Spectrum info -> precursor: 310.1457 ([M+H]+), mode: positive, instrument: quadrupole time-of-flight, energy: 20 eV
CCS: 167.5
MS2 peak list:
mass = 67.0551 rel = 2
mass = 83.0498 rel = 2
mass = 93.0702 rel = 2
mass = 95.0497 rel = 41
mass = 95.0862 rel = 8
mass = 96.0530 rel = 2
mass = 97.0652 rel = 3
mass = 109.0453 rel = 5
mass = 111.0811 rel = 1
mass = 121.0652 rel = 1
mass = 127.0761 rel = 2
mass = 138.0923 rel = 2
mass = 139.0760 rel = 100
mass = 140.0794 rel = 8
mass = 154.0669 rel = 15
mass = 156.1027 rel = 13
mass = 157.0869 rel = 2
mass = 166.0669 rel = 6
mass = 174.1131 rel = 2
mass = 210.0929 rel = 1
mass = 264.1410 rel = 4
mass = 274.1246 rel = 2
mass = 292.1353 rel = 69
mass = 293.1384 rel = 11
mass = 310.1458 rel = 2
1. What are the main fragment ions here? 292.1353 C16H19FNO3+; 156.1027 C8H14NO2+; 154.0669 C8H9FNO+
2. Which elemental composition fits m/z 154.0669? C8H9FNO+
3. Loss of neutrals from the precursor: H2O (water) to 292.1353
4. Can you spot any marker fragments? 109.0453 = fluorobenzyl
5. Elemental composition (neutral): C16H20FNO4
6. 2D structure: C1(C(CNC(=O)Cc2ccccc2F)C(=O)O)CCOCC1
